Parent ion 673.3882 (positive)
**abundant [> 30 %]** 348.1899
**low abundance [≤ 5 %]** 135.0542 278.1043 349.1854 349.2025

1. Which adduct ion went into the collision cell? [2M+Na]+
2. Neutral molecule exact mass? 325.2002
3. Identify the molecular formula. C16H27N3O4
4. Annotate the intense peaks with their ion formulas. 348.1899 C16H27N3NaO4+
5. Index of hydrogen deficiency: 5
6. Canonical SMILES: c1(CNC(=O)NCC2CCC(CO)O2)cc(C(CC)CC)no1
7. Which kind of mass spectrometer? Bruker timsTOF Pro 2
8. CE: 40 eV
9. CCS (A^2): 245.9
